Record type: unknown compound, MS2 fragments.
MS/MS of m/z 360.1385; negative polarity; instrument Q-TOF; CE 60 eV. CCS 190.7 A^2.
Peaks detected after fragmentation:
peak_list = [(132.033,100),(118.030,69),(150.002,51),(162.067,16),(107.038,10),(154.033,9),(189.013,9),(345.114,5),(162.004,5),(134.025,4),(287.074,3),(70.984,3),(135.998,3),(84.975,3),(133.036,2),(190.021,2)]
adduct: [M-H]-
formula: C18H23N3O3S
smiles: COc1ccc(Nc2nc(C(=O)N3CCCC3C(C)(C)O)cs2)cc1
name: 2-(1-{2-[(4-methoxyphenyl)amino]-1,3-thiazole-4-carbonyl}pyrrolidin-2-yl)propan-2-ol
